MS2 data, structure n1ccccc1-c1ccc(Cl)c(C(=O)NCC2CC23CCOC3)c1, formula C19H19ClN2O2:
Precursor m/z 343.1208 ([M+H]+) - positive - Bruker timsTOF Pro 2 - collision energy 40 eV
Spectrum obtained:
77.0387	10	C6H5+
81.0700	4	C6H9+
91.0546	8	C7H7+
93.0703	6	C7H9+
188.0268	91	C11H7ClN+
190.0420	5	C11H9ClN+
216.0215	100	C12H7ClNO+
233.0477	16	C12H10ClN2O+
CCS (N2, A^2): 176.0
